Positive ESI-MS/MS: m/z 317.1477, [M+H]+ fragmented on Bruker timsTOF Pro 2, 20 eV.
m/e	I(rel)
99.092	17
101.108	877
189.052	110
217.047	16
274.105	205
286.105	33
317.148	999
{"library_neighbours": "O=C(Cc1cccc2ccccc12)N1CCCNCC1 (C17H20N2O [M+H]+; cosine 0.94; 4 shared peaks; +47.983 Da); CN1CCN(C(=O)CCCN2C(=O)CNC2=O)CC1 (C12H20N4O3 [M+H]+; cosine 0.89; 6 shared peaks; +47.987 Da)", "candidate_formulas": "C15H19F3N2O2 (+1.8 ppm), C12H21ClN6O2 (-3.3 ppm), C15H25ClN2OS (+8.9 ppm); 42 CHNOPSFCl formulas within 10 ppm", "formula": "C15H19F3N2O2", "neutral_losses": "CH5N (methylamine) to 286.105", "smiles": "FC(F)(F)Oc1ccccc1CCC(=O)N1CCN(C)CC1"}
